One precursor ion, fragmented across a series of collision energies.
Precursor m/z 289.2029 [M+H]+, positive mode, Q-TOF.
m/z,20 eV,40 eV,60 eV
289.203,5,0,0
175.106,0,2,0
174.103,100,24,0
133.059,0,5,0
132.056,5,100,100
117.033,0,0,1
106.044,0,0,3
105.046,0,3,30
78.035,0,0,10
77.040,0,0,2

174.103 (C10H12N3+) dominates at low energy and 132.056 (C7H6N3+) at high energy.
1. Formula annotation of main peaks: 174.103 C10H12N3+; 132.056 C7H6N3+
2. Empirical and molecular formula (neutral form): C16H24N4O
3. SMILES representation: CC(C)n1ncc2cc(CNCC3(CCO)CC3)cnc21
